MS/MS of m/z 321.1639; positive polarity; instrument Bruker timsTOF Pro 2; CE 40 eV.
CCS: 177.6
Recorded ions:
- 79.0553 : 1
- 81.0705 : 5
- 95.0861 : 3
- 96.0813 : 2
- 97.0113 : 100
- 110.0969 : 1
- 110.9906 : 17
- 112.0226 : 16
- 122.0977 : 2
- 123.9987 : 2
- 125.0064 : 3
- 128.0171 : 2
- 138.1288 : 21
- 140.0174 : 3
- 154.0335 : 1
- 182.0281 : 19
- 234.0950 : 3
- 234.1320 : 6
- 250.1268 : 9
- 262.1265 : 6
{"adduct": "[M+H]+", "formula": "C17H24N2O2S", "smiles": "CC(=O)NCc1ccc(C(=O)N2CCC(C)C3(CCC3)C2)s1"}
